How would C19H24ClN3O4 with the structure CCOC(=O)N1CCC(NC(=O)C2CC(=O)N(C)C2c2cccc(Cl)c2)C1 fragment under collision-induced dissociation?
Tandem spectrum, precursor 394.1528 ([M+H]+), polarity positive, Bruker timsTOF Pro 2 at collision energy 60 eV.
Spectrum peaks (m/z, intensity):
peak	Ion m/z	RA
1	70.0651	15
2	71.0489	7
3	85.0396	9
4	96.0442	7
5	113.0711	30
6	114.0548	6
7	115.0543	21
8	116.0622	24
9	149.0155	11
10	151.0313	21
11	154.0424	100
12	167.0820	67
13	177.0106	4
14	208.0522	4
Ion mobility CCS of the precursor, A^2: 190.2
